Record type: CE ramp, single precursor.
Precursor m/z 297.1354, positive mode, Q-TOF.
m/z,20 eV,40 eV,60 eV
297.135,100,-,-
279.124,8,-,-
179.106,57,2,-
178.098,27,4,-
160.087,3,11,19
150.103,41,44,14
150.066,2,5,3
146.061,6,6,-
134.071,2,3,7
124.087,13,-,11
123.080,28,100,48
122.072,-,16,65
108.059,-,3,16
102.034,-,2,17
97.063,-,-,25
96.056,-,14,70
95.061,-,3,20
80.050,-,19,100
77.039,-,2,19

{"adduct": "[M+H]+", "fragments": "178.098 C9H12N3O+, 160.087 C9H10N3+, 150.103 C8H12N3+, 124.087 C6H10N3+, 123.080 C8H11O+, 122.072 C6H8N3+, 102.034 C7H4N+, 96.056 C4H6N3+", "formula": "C16H16N4O2", "smiles": "c1cc(OC(C)C(=O)Nc2cc(C3CC3)n[nH]2)ccc1C#N"}
